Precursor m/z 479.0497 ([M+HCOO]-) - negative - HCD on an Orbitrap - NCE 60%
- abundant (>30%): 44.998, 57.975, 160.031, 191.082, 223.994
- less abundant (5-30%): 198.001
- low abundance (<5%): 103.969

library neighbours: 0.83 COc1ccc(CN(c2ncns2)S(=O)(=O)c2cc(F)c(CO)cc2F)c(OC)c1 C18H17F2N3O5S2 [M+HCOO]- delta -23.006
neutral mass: 434.0519
candidate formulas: C18H15FN4O4S2 (-0.9 ppm), C13H24ClF4O3PS2 (-3.3 ppm), C15H16F2N4O5S2 (-3.5 ppm); 181 CHNOPSFCl formulas within 5 ppm
formula: C18H15FN4O4S2
smiles: COc1ccc(CN(c2ncns2)S(=O)(=O)c2ccc(F)c(C#N)c2)c(OC)c1
